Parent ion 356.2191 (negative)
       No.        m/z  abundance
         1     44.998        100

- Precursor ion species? [M+HCOO]-
- Candidate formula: C16H29N3O3
- Assigned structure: CC(C)CC(=O)N1CCC(NC(=O)NC2CCOCC2)CC1
- MS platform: Orbitrap ID-X
- Which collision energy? 20% (normalized)
